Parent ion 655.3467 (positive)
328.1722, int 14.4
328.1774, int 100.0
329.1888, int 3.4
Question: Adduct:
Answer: [2M+H]+
Question: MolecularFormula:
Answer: C17H21N5O2
Question: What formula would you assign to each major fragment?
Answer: 328.1774 C17H22N5O2+
Question: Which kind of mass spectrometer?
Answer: Bruker timsTOF Pro 2
Question: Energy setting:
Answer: 20 eV
Question: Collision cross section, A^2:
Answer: 252.9
